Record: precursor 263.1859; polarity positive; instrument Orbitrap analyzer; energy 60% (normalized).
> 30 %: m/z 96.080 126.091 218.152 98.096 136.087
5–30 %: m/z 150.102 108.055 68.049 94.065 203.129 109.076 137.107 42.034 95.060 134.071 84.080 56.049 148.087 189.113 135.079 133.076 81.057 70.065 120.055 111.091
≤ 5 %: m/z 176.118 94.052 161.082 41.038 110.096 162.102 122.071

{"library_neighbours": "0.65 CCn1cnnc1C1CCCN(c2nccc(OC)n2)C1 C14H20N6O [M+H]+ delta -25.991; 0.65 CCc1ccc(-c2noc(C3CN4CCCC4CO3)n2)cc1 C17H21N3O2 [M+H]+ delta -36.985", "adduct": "[M+H]+", "formula": "C14H22N4O", "fragments": "218.152 C12H18N4+; 136.087 C7H10N3+; 126.091 C7H12NO+; 98.096 C6H12N+; 96.080 C6H10N+", "smiles": "CC1CN(C2COC2)CC(C)N1c1ccc(N)nc1"}
